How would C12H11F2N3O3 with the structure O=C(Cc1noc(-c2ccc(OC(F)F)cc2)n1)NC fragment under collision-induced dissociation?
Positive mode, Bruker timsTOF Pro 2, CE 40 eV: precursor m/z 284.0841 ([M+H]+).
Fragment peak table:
SHORT, up to 5%:
95.0297 [C6H4F+],119.0367,120.0445,145.0525,169.0339,194.0414
MEDIUM, 5 to 30%:
93.0338 [C6H5O+],170.0420,177.0667,216.0776,225.0476 [C10H7F2N2O2+],227.0633 [C10H9F2N2O2+],266.0744 [C12H10F2N3O2+]
TALL, over 30%:
121.0287,171.0257,195.0496
Collision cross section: 160.6
